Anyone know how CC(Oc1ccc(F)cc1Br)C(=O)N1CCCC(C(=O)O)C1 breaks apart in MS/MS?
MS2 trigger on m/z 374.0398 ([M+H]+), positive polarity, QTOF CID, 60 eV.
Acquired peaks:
strong (>30%): 84.0813 [C5H10N+] 109.0455 [C7H6F+] 128.0713 [C6H10NO2+] 138.0482 [C8H7FO+] 140.1078 [C8H14NO+]
medium (5-30%): 82.0654 [C5H8N+] 100.0758 [C5H10NO+] 110.0529 [C7H7F+] 110.0603 [C6H8NO+] 110.0971 [C7H12N+] 112.0324 [C6H5FO+] 112.0761 [C6H10NO+] 124.0769 137.0400 [C8H6FO+] 156.1032 [C8H14NO2+] 172.9397 [C6H3BrF+]
CCS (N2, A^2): 170.2
